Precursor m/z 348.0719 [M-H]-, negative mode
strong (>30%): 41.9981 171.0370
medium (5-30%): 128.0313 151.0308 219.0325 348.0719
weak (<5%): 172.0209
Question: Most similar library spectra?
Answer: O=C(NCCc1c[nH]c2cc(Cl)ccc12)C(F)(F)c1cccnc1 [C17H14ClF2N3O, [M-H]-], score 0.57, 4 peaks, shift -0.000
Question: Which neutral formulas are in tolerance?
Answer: C10H16FN7O2S2 (+0.2 ppm), C17H14ClF2N3O (-0.5 ppm), C10H24NO6PS2 (+2.6 ppm); 49 CHNOPSFCl formulas within 5 ppm
Question: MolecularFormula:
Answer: C17H14ClF2N3O
Question: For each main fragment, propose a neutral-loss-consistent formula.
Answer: 219.0325 C11H8ClN2O-; 171.0370 C7H5F2N2O-; 151.0308 C7H4FN2O-; 128.0313 C6H4F2N-; 41.9981 CNO-
Question: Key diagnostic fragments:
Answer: 41.9981 = cyanate
Question: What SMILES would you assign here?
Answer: O=C(NCCc1c[nH]c2ccc(Cl)cc12)C(F)(F)c1cccnc1
Question: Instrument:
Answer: Orbitrap ID-X
Question: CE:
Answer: NCE 30%
